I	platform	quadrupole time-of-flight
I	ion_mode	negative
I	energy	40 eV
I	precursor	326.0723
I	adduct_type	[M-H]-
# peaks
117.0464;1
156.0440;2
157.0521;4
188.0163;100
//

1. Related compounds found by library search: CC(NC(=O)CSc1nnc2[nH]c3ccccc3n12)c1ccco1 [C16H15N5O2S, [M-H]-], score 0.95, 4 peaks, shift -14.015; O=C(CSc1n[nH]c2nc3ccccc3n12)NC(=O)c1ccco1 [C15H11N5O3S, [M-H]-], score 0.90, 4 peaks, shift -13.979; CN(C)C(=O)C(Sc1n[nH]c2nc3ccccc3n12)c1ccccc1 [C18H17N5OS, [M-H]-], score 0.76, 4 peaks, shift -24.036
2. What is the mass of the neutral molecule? 327.0790
3. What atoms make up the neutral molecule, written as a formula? C15H13N5O2S
4. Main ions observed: 157.0521 C8H5N4-
5. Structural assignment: O=C(CSc1nnc2[nH]c3ccccc3n12)NCc1ccco1
